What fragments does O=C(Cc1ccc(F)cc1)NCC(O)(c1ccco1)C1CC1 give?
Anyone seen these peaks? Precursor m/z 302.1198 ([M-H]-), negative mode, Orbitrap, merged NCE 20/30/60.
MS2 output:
{302.118, 405} = C17H17FNO3-
{234.092, 999}
{211.063, 84}
{135.024, 57}
{134.024, 222} = C7H4NO2-
{124.040, 460} = C6H6NO2-
{109.045, 120} = C7H6F-
{96.045, 20} = C5H6NO-
{81.034, 24} = C5H5O-
{67.018, 33} = C4H3O-
{41.998, 79} = CNO-
